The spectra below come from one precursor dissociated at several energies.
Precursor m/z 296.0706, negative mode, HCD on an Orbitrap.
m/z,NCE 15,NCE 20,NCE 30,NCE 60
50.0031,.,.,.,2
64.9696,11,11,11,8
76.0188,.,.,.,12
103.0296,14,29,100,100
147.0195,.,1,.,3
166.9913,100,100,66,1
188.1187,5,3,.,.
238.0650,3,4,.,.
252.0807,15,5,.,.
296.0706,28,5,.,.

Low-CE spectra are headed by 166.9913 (C6H3N2O2S-); high-CE spectra are headed by 103.0296 (C6H3N2-).
Adduct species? [M-H]-
Fragmentation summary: 252.0807 C11H14N3O2S-, 166.9913 C6H3N2O2S-, 103.0296 C6H3N2-, 76.0188 C5H2N-, 64.9696 HO2S-
Assigned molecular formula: C12H15N3O4S
Suggested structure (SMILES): CC(C)CN(CC(=O)O)S(=O)(=O)c1cncc(C#N)c1
